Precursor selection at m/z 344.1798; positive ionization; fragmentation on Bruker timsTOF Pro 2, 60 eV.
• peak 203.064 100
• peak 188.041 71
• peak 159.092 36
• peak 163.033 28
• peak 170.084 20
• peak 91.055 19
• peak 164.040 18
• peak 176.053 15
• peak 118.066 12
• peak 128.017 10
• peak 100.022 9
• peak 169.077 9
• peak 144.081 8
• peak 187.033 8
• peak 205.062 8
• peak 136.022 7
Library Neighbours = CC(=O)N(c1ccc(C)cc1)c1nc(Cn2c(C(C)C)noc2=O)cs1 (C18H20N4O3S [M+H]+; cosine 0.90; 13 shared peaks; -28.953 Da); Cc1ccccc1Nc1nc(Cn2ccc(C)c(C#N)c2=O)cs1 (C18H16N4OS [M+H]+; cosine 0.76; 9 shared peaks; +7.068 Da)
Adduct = [M+H]+
Candidate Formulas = C19H25N3OS (+2.0 ppm), C14H20F3N7 (-2.1 ppm), C14H25F4N3S (+5.8 ppm), C9H20F3N9O2 (+9.7 ppm); 42 CHNOPSFCl formulas within 10 ppm
Formula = C19H25N3OS
Rdbe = 9
Groups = amide; tertiary amine; benzene ring; piperidine; thiazole
Smiles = CC(=O)N(c1ccc(C)cc1)c1nc(CN2CCCC(C)C2)cs1
